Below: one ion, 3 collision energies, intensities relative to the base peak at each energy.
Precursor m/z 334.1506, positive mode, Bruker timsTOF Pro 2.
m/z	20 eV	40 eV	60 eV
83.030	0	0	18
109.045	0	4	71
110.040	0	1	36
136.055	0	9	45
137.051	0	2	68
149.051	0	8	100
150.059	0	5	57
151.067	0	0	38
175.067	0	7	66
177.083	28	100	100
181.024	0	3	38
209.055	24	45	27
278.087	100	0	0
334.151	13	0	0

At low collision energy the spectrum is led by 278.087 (C12H13FN5S+); at high energy, 149.051 (C8H6FN2+) takes over.
- State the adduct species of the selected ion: [M+H]+
- Main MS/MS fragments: 278.087 C12H13FN5S+; 209.055 C10H10FN2S+; 181.024 C8H6FN2S+; 177.083 C10H10FN2+; 175.067 C10H8FN2+; 151.067 C8H8FN2+; 150.059 C8H7FN2+; 149.051 C8H6FN2+
- Formula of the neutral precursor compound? C16H20FN5S
- Deduced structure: C(C)(C)(C)n1cnnc1SCc1nc2c(F)cccc2n1CC
